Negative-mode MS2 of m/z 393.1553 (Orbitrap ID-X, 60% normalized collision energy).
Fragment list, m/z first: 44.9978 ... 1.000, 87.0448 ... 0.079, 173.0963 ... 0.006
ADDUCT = [M+HCOO]-
FORMULA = C19H24O6
SMILES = C=C1C(=O)OC2C=C(C)C(=O)C=CC(C)(O)CC(OC(=O)C(C)C)C12
NAME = tagitinin C
